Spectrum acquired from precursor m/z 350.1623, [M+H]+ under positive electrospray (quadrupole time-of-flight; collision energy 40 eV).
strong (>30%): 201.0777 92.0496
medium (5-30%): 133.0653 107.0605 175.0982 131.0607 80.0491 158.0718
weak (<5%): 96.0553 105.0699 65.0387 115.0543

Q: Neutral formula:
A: C19H19N5O2
Q: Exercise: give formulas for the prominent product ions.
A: 201.0777 C10H9N4O+, 133.0653 C9H9O+, 92.0496 C6H6N+
Q: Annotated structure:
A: O=C(Nc1ccnn1Cc1ccccn1)NC1c2ccccc2CC1O
